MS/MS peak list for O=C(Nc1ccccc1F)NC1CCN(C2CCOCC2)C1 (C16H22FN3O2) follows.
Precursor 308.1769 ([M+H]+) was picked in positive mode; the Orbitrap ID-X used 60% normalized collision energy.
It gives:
55.054 (33) = C4H7+ | 57.070 (28) = C4H9+ | 67.054 (55) = C5H7+ | 70.065 (100) = C4H8N+ | 82.065 (65) = C5H8N+ | 87.091 (39) = C4H11N2+ | 110.096 (53) = C7H12N+ | 171.149 (30) = C9H19N2O+
